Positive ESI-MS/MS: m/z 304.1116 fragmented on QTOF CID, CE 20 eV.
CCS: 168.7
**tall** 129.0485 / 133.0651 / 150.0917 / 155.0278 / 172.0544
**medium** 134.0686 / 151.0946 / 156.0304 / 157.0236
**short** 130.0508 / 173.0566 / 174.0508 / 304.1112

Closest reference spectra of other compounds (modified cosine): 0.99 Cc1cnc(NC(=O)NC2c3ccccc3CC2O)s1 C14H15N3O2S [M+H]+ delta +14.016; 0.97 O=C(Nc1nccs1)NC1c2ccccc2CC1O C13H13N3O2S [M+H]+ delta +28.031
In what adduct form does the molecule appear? [M+H]+
Empirical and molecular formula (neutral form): C15H17N3O2S
Assigned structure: CCc1cnc(NC(=O)NC2c3ccccc3CC2O)s1
